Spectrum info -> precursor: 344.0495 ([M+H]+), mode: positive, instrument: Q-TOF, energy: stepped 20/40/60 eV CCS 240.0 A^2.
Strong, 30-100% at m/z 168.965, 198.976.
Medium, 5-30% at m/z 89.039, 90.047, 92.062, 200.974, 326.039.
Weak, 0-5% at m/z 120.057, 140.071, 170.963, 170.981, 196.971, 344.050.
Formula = C14H18BrNO4
Smiles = COc1ccc(Br)cc1CNC(=O)CCCCC(=O)O
